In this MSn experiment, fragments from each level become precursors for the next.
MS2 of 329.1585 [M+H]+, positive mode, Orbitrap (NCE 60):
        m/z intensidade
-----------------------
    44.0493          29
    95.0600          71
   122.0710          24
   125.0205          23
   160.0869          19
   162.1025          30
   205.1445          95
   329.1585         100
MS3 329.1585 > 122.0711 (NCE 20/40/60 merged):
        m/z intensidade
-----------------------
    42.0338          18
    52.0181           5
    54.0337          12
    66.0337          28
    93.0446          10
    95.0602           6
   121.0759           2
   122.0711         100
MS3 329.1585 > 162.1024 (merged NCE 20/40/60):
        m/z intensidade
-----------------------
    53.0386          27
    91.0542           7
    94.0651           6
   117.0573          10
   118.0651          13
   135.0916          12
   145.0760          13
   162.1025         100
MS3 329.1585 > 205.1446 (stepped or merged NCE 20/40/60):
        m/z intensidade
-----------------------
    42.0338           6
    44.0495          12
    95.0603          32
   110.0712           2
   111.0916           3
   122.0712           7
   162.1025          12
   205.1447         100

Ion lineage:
C15H20F3N4O+ -(C9H12F3NO)-> C6H8N3+
C15H20F3N4O+ -(C6H8F3NO)-> C9H12N3+
C15H20F3N4O+ -(C4H3F3O)-> C11H17N4+
{"formula": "C15H19F3N4O", "smiles": "Cc1cc(N2CC3CN(C(=O)CCC(F)(F)F)CC3C2)ncn1"}
